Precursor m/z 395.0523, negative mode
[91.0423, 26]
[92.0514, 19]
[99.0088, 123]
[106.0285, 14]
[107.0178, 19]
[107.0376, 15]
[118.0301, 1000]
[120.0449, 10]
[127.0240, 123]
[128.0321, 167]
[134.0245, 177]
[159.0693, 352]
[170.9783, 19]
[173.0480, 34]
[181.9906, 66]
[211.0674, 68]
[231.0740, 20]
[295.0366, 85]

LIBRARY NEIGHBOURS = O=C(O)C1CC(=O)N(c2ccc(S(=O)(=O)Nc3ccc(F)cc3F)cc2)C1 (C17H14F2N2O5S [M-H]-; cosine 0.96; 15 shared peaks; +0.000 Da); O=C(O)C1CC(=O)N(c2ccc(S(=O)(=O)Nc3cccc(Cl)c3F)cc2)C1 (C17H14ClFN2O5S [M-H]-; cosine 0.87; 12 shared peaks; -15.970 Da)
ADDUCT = [M-H]-
FORMULA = C17H14F2N2O5S
SMILES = O=C(O)C1CC(=O)N(c2ccc(S(=O)(=O)Nc3c(F)cccc3F)cc2)C1
INSTRUMENT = Bruker timsTOF Pro 2
COLLISION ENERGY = 60 eV
CCS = 176.2
